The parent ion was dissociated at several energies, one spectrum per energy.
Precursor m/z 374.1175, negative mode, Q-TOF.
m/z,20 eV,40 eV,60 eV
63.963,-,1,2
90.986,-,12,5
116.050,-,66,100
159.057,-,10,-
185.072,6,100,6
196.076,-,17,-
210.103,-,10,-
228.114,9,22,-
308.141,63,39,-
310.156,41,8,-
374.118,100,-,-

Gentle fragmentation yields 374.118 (C18H20N3O4S-) as the main ion, while stronger fragmentation makes 116.050 (C8H6N-) the main ion.
Q: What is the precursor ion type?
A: [M-H]-
Q: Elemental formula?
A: C18H21N3O4S
Q: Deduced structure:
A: O=C(c1cc2ccccc2[nH]1)N1CCN(C(=O)C2CCS(=O)(=O)C2)CC1
